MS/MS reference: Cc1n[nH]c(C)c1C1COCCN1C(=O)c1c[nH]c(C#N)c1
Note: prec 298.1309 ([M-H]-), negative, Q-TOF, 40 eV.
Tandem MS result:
90.023 96
91.031 172
95.062 126
116.025 458
118.017 65
130.041 1000
136.064 43
137.072 48
146.036 41
160.052 609
174.031 49
202.063 128
CCS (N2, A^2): 172.4
